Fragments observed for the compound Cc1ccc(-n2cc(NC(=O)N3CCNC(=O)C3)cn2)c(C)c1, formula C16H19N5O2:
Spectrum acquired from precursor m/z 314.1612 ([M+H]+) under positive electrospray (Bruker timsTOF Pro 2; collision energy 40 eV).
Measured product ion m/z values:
99.0560 42
144.0754 32
159.0923 15
171.0923 40
186.1022 13
187.0892 17
199.0745 61
214.0981 100
CCS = 184.9
